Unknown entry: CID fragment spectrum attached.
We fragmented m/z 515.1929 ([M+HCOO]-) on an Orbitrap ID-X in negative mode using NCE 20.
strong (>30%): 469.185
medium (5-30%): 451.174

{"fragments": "469.185 C26H29O8-", "neutral_losses": "CH2O2 (formic acid from the adduct) to 469.185", "formula": "C26H30O8", "class": "Phenylpropanoids and polyketides > Isocoumarins and derivatives", "groups": "carboxylic acid; phenol; benzene ring", "smiles": "c1c(CCCCC)oc(=O)c2c(Oc3c(O)cc(O)c(C(=O)O)c3CCCCC)cc(O)cc12"}
